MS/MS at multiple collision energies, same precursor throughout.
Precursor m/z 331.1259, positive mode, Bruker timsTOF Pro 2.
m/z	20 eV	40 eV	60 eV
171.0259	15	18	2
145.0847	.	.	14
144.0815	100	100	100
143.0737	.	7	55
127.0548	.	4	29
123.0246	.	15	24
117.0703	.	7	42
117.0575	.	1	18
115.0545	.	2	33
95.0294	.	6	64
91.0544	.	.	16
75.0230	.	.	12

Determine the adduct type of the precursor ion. [M+H]+. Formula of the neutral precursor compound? C18H16F2N2O2. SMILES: O=C(NCCc1c[nH]c2ccccc12)c1ccccc1OC(F)F.
